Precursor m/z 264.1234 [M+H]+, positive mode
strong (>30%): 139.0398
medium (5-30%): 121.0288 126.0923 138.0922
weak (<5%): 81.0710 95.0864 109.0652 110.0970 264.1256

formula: C14H17NO4
precursor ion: C14H18NO4+
rdbe: 7
smiles: Cc1oc(CNC(=O)C2CC=CCC2)cc1C(=O)O
instrument: Bruker timsTOF Pro 2
collision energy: 20 eV
ccs: 165.9
